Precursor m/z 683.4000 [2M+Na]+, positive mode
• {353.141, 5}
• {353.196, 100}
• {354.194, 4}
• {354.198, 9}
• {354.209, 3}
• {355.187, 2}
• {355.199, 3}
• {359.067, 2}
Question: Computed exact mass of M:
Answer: 330.2056
Question: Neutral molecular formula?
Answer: C18H26N4O2
Question: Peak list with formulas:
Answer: 353.196 C18H26N4NaO2+
Question: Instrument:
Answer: Bruker timsTOF Pro 2
Question: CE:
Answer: stepped 20/40 eV
Question: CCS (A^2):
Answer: 254.4
